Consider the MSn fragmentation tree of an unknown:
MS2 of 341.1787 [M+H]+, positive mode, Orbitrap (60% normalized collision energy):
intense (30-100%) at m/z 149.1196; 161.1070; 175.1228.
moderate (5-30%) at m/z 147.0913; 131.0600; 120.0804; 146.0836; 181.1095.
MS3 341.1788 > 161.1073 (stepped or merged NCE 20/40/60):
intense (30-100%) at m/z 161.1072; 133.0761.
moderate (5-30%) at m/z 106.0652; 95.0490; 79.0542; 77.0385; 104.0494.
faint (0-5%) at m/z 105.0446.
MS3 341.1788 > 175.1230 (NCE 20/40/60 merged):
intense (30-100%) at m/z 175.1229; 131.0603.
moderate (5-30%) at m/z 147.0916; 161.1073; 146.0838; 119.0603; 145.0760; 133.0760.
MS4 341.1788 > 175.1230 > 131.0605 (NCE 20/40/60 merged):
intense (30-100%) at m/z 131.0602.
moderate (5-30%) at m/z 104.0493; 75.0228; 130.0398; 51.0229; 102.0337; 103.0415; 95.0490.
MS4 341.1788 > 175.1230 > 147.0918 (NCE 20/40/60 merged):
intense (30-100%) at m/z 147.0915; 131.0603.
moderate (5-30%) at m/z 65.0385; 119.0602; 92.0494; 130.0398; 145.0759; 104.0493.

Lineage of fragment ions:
C19H25N4S+ -(C9H12N2S)-> C10H13N2+
C19H25N4S+ -(C8H10N2S)-> C11H15N2+ -(C3H8)-> C8H7N2+
C19H25N4S+ -(C8H10N2S)-> C11H15N2+ -(C2H4)-> C9H11N2+
Formula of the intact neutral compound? C19H24N4S. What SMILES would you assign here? CCN(CC)c1ccc(C=NNC(=S)Nc2cccc(C)c2)cc1.
